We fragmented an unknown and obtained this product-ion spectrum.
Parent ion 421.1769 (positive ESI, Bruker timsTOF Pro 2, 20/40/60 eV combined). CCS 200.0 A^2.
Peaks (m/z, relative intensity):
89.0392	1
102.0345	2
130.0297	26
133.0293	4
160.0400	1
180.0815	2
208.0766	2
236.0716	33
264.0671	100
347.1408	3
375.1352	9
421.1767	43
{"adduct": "[M+H]+", "neutral_mass": "420.1685", "fragments": "375.1352 C22H19N2O4+, 264.0671 C16H10NO3+, 236.0716 C15H10NO2+, 133.0293 C8H5O2+, 130.0297 C8H4NO+", "neutral_losses": "C2H6O (ethanol) to 375.1352", "formula": "C24H24N2O5", "rdbe": "14", "smiles": "CCOC(=O)C1CCCN(C(=O)c2cccc(CN3C(=O)c4ccccc4C3=O)c2)C1", "name": "ethyl 1-{3-[(1,3-dioxo-2,3-dihydro-1H-isoindol-2-yl)methyl]benzoyl}piperidine-3-carboxylate"}
